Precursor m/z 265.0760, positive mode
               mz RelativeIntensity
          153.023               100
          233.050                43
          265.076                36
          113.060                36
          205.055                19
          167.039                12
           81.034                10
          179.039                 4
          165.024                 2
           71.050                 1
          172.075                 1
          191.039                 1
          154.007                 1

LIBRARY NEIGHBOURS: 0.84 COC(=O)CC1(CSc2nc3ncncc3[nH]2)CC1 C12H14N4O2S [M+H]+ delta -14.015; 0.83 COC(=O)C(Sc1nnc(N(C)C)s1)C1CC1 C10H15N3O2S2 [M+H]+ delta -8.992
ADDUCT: [M+H]+
FORMULA: C11H12N4O2S
GROUPS: ester; methoxy; thioether; imidazole; pyrimidine
SMILES: COC(=O)C(Sc1nc2ncncc2[nH]1)C1CC1
INSTRUMENT: Bruker timsTOF Pro 2
COLLISION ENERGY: 20 eV
